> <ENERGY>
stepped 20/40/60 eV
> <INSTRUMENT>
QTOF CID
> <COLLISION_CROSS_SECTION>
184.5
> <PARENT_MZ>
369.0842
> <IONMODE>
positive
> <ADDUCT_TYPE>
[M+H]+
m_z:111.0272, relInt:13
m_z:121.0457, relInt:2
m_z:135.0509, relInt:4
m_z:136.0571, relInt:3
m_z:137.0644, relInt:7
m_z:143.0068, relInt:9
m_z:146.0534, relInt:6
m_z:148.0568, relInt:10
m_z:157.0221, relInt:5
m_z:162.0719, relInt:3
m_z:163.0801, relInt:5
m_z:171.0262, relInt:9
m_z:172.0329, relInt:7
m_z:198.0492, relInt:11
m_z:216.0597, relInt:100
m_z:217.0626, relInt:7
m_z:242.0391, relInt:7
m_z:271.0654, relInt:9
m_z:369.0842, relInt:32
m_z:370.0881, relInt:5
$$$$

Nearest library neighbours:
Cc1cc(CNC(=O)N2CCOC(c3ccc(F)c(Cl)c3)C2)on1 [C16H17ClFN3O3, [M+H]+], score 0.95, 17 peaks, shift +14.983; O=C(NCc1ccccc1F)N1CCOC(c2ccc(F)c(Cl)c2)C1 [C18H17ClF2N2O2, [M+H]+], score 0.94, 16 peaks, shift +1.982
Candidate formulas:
C14H13FN4O7 (+0.3 ppm), C18H8N8O2 (-0.3 ppm), C17H18ClFN2O2S (+2.1 ppm), C12H24ClF2O4PS (-5.5 ppm), C18H10F6N2 (+5.7 ppm); 155 CHNOPSFCl formulas within 10 ppm
Formula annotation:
C17H18ClFN2O2S
Identify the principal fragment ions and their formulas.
216.0597 C10H12ClFNO+, 198.0492 C10H10ClFN+, 148.0568 C9H7FN+
Going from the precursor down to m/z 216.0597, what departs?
C7H7NOS
What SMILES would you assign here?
O=C(NCCc1cccs1)N1CCOC(c2ccc(F)c(Cl)c2)C1
Identify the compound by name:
2-(3-chloro-4-fluorophenyl)-N-[2-(thiophen-2-yl)ethyl]morpholine-4-carboxamide
